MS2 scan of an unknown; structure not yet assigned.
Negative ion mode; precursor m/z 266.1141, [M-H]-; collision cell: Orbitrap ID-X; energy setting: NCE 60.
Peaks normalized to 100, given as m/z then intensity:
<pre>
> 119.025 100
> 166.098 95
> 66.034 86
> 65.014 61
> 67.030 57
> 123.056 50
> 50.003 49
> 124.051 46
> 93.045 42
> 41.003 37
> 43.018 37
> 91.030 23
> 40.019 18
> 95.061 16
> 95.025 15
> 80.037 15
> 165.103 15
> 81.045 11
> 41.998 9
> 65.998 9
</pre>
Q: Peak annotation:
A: 166.098 C8H12N3O-, 119.025 C6H3N2O-, 67.030 C3H3N2-, 66.034 C4H4N-, 65.014 C3HN2-
Q: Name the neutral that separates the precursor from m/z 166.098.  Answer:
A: C4H4O3
Q: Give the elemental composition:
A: C12H17N3O4
Q: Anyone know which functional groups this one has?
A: carboxylic acid; amide; imidazole
Q: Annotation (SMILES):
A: n12c(C(=O)N(CCC)CC(=O)O)cnc1COCC2
